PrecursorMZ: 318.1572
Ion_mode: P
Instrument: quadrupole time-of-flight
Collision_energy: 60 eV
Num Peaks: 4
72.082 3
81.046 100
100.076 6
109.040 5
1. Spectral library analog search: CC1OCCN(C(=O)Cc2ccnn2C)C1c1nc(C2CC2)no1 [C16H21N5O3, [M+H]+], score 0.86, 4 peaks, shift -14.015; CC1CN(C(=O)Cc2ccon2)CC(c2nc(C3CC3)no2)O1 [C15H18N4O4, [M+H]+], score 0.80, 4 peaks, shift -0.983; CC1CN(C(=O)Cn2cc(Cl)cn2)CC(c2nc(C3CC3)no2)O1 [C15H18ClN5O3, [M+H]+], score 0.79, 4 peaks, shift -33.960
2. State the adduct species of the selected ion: [M+H]+
3. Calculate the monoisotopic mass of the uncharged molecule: 317.1488
4. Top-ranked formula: C15H19N5O3
5. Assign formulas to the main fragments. 109.040 C5H5N2O+, 100.076 C5H10NO+, 81.046 C4H5N2+
6. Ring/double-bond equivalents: 9
7. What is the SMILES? CC1CN(C(=O)Cc2ccn[nH]2)CC(c2nc(C3CC3)no2)O1
